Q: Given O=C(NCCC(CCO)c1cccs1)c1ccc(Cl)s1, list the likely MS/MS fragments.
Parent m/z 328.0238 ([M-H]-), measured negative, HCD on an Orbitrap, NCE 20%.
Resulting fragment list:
41.9980: 79%, 116.9565: 35%, 210.0584: 100%, 292.0461: 3%, 328.0228: 49%
